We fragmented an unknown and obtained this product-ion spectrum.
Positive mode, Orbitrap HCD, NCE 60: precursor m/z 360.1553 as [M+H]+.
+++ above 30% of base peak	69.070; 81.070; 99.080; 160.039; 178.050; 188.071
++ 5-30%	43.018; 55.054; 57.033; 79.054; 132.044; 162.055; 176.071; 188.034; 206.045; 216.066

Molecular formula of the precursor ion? C18H22N3O5+. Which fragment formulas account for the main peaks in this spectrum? 99.080 C6H11O+; 81.070 C6H9+; 79.054 C6H7+; 69.070 C5H9+; 43.018 C2H3O+. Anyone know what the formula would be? C18H21N3O5. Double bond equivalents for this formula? 10. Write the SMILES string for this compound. Cc1c(C(=O)OCC2CCOCC2)nnn1-c1ccc2c(c1)OCCO2.
